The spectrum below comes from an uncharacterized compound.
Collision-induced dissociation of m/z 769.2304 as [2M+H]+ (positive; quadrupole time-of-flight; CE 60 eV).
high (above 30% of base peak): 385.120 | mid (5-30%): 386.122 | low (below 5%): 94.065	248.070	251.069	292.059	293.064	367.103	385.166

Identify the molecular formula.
C23H16N2O4
RDBE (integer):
17
SMILES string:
O=C1c2oc3ccccc3c(=O)c2C(c2ccc(O)cc2)N1Cc1cccnc1
Assigned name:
1-(4-hydroxyphenyl)-2-[(pyridin-3-yl)methyl]-1H,2H,3H,9H-chromeno[2,3-c]pyrrole-3,9-dione
